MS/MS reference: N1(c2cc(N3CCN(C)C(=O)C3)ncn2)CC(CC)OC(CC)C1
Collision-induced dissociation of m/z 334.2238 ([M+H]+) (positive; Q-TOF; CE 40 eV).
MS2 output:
**+++ (>30%)** 191.130 [C10H15N4+],220.120 [C10H14N5O+],249.171 [C13H21N4O+],262.167 [C13H20N5O+],263.187 [C14H23N4O+],334.225 [C17H28N5O2+]
**++ (5-30%)** 136.087 [C7H10N3+],137.083 [C6H9N4+],149.083 [C7H9N4+],177.114 [C9H13N4+],192.129,208.120 [C9H14N5O+],232.120 [C11H14N5O+],234.172 [C12H20N5+],246.136 [C12H16N5O+],316.214 [C17H26N5O+]
Collision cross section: 190.4
